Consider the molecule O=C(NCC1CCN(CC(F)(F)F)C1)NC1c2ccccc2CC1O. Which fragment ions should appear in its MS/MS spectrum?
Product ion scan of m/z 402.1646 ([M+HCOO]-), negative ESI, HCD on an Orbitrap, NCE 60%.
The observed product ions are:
peak_mz:
44.9977,130.0656,148.0761,41.9980
Abund:
100,30,4,2
ion:
-,C9H8N-,C9H10NO-,CNO-
